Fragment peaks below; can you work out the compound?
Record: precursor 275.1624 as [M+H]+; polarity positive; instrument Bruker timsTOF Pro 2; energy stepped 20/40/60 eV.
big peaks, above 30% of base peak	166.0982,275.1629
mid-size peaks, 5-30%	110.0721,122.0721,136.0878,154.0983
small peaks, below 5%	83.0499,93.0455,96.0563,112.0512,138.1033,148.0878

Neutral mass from [M+H]+: 275.1624 - 1.0073 = 274.1551 Da.
Got 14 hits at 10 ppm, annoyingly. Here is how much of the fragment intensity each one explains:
C10H19FN6O2 -0.8 ppm, 100%
C11H23N4O2P -2.7 ppm, 100%
C13H18N6O +3.3 ppm, 100%
C17H22O3 -6.5 ppm, 96%
Equal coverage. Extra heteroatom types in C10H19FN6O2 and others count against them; C13H18N6O stands (+3.3 ppm, RDBE 8).
Key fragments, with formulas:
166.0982 C8H12N3O+, loss of C5H7N3
154.0983 C7H12N3O+, loss of C6H7N3
148.0878 C8H10N3+, loss of C5H9N3O
136.0878 C7H10N3+, loss of C6H9N3O
122.0721 C6H8N3+, loss of C7H11N3O
112.0512 C4H6N3O+, loss of C9H13N3
110.0721 C5H8N3+, loss of C8H11N3O
Here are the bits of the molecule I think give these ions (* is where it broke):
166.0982 *CC1CCOC1c1nnc(C)[nH]1
154.0983 *C1CCOC1c1nnc(C)[nH]1
148.0878 *CC(*)CNc1ccnc(C)n1
136.0878 *C(*)CNc1ccnc(C)n1
Compound: Cc1nccc(NCC2CCOC2c2nnc(C)[nH]2)n1; Formula: C13H18N6O
